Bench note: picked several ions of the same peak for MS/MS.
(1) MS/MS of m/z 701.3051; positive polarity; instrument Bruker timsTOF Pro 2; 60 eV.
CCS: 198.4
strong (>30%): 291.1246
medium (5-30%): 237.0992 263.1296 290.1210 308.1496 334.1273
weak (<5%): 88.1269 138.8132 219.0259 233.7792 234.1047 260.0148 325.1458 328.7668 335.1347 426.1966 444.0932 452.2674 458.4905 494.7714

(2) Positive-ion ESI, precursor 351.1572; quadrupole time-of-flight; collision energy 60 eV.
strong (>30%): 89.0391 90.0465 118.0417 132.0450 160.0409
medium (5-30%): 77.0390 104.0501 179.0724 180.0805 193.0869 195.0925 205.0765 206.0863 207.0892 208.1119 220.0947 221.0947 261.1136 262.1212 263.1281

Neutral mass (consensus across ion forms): 350.1489 from 701.3051 as [2M+H]+, 350.1499 from 351.1572 as [M+H]+
Neutral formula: C18H18N6O2
Formula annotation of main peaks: from the [M+H]+ precursor, 261.1136 C16H13N4+, 160.0409 C9H6NO2+, 132.0450 C8H6NO+, 90.0465 C7H6+, 89.0391 C7H5+
Structure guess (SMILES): O=C(N)NCc1ccc(C(=O)Nc2cccc(-c3n[nH]c(C)n3)c2)cc1
